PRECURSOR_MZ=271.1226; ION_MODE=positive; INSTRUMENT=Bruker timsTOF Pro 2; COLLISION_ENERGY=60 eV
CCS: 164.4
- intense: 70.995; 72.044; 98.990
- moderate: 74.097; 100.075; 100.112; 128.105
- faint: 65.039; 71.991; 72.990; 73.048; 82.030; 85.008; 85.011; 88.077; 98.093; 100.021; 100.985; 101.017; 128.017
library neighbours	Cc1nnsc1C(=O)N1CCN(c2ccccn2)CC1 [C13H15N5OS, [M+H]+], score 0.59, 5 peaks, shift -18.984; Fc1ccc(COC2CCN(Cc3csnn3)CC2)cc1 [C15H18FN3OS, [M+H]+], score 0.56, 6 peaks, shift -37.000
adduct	[M+H]+
candidate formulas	C12H24Cl2O2 (0.0 ppm), C11H18N4O2S (+1.0 ppm), C8H19FN4O3S (-3.2 ppm), C9H23N2O3PS (-5.1 ppm), C12H19N2O3P (+7.4 ppm); 23 CHNOPSFCl formulas within 10 ppm
formula	C11H18N4O2S
name	N,N-diethyl-3-[(4-methyl-1,2,3-thiadiazol-5-yl)formamido]propanamide
smiles	CCN(CC)C(=O)CCNC(=O)c1snnc1C
